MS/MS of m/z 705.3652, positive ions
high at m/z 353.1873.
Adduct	[2M+H]+
Neutral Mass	352.1787
Formula	C21H24N2O3
Instrument	Bruker timsTOF Pro 2
Collision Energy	20 eV
Ccs	252.6
